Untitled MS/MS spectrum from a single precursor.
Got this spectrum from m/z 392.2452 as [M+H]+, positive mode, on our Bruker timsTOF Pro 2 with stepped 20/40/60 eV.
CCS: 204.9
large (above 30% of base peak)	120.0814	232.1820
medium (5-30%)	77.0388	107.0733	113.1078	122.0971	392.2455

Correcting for [M+H]+, the parent compound comes out at 392.2452 - 1.0073 = 391.2379 Da.
Mass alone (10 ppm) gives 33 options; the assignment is C23H29N5O, error +1.8 ppm, RDBE 12.
Interpretation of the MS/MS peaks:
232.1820 C14H22N3+, loss of C9H8N2O
122.0971 C8H12N+, loss of C15H18N4O
120.0814 C8H10N+, loss of C15H20N4O
113.1078 C6H13N2+, loss of C17H17N3O
107.0733 C7H9N+, loss of C16H21N4O
77.0388 C6H5+, loss of C17H25N5O; phenyl
Hence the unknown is N1(C(C)c2nc(-c3ccc(C)cc3)no2)CCN(Cc2ccc(C)nc2C)CC1, corresponding to C23H29N5O.
